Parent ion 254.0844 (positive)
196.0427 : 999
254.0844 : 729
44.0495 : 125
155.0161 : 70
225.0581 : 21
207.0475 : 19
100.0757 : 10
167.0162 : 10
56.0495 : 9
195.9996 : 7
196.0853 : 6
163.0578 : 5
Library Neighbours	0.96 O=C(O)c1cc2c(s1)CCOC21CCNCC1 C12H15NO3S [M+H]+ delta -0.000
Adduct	[M+H]+
Formula	C12H15NO3S
Smiles	O=C(O)c1cc2c(s1)C1(CCNCC1)OCC2
Instrument	Orbitrap ID-X
Collision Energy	NCE 20
